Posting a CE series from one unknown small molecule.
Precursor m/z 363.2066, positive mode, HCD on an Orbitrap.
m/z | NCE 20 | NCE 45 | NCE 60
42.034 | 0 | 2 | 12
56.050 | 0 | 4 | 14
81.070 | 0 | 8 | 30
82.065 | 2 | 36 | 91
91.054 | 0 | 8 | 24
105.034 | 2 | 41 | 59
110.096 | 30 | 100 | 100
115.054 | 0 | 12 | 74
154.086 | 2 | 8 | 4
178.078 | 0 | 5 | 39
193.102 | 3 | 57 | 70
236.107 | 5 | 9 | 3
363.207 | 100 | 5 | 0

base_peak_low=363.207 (C23H27N2O2+); base_peak_high=110.096 (C7H12N+)
Adduct: [M+H]+
Formula: C23H26N2O2
Smiles: O=C(OC1CN2CCC1CC2)N1CCc2ccccc2C1c1ccccc1
Name: Solifenacin
